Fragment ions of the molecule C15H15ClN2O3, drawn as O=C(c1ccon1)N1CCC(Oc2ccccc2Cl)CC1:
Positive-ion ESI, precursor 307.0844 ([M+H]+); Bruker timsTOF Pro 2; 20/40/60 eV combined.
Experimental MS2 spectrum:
strong (>30%): 96.0088 [C4H2NO2+] 125.0355 179.0823 [C9H11N2O2+]
medium (5-30%): 82.0292 [C4H4NO+] 82.0656 [C5H8N+] 83.0727 [C5H9N+] 110.0610 [C6H8NO+] 307.0850 [C15H16ClN2O3+]
weak (<5%): 67.0547 [C5H7+] 68.0498 [C4H6N+] 70.0290 [C3H4NO+] 80.0499 [C5H6N+] 84.0811 [C5H10N+] 92.0506 [C6H6N+] 151.0874 [C8H11N2O+]
